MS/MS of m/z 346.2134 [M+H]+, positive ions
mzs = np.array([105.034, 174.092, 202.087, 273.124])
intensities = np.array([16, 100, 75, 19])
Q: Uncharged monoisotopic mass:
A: 345.2052
Q: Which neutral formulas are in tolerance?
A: C19H27N3O3 (+2.6 ppm), C15H31F3NO2P (+4.8 ppm), C13H28N7O2P (+5.5 ppm); 27 CHNOPSFCl formulas within 10 ppm
Q: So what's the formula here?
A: C19H27N3O3
Q: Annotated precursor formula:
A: C19H28N3O3+
Q: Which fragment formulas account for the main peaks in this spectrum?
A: 273.124 C15H17N2O3+, 202.087 C12H12NO2+, 174.092 C11H12NO+, 105.034 C7H5O+
Q: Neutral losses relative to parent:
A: C4H11N (diethylamine) to 273.124
Q: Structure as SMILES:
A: CCN(CC)C(=O)CN(C)C(=O)C1CCCN1C(=O)c1ccccc1
Q: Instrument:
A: Bruker timsTOF Pro 2
Q: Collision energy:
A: 20 eV
Q: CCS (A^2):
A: 182.8
